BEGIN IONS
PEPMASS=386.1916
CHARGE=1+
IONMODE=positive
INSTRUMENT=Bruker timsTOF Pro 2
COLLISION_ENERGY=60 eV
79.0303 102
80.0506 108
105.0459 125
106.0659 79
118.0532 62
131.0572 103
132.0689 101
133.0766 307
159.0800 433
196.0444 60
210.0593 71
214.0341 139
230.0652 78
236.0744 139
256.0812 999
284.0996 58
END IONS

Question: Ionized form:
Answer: [M+H]+
Question: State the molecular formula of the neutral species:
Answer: C16H22F3N7O
Question: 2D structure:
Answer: CC(C)NC(=O)CN1CCCN(c2ccc3nnc(C(F)(F)F)n3n2)CC1
